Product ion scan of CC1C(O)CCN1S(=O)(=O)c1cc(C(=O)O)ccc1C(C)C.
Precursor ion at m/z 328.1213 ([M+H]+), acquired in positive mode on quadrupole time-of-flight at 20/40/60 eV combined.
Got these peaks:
strong (>30%): 91.0546 [C7H7+] 107.0495 135.0358 [C4H9NO2S+] 209.0268 [C10H9O3S+] 227.0375 [C10H11O4S+] 310.1113 [C15H20NO4S+] 328.1219 [C15H22NO5S+]
medium (5-30%): 192.0239 [C10H8O2S+]
CCS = 172.0
